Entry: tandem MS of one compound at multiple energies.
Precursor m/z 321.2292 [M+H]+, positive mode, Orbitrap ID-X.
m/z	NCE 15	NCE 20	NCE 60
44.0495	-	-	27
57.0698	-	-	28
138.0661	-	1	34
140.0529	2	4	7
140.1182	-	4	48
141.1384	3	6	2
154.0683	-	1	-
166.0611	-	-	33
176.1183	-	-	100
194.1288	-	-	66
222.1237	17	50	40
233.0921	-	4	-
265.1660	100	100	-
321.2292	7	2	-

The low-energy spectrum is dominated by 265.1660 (C13H21N4O2+), the high-energy spectrum by 176.1183 (C10H14N3+).
Note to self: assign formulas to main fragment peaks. 265.1660 C13H21N4O2+, 222.1237 C11H16N3O2+, 194.1288 C10H16N3O+, 176.1183 C10H14N3+, 140.1182 C7H14N3+, 57.0698 C4H9+, 44.0495 C2H6N+
So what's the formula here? C17H28N4O2
Structure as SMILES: CN1CC(C(=O)Nc2cc(C(C)(C)C)nn2C(C)(C)C)CC1=O
